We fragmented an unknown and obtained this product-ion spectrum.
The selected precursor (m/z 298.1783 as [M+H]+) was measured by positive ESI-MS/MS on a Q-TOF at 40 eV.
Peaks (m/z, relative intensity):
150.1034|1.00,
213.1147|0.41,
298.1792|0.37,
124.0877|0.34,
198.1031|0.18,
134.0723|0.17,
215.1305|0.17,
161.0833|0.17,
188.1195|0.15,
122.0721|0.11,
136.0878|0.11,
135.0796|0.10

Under [M+H]+, neutral M equals 298.1783 - 1.0073 = 297.1710 Da.
Candidates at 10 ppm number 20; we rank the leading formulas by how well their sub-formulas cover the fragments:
C15H19N7 +2.8 ppm, 100%
C14H23N3O4 +7.3 ppm, 83%
C12H20FN7O -1.1 ppm, 74%
C12H23N7S -8.6 ppm, 74%
C14H24ClN5 -3.4 ppm, 63%
Record: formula C15H19N7; mass accuracy +2.8 ppm; RDBE 10; chosen by fragment support.
Taking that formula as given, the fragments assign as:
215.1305 C12H15N4+, loss of C3H5N3
213.1147 C12H13N4+, loss of C3H7N3
198.1031 C12H12N3+, loss of C3H8N4
161.0833 C8H9N4+, loss of C7H11N3
150.1034 C8H12N3+, loss of C7H8N4
134.0723 C7H8N3+, loss of C8H12N4
124.0877 C6H10N3+, loss of C9H10N4
Fragment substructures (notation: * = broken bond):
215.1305 *C1CCN(c2nnc(C)c(C)c2C#N)CC1
213.1147 *C1CCN(c2nnc(C)c(C)c2C#N)CC1
150.1034 *CCC(CC*)c1nncn1C
134.0723 *c1nnc(C)c(C)c1C#N
Identified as Cc1nnc(N2CCC(c3nncn3C)CC2)c(C#N)c1C (molecular formula C15H19N7).
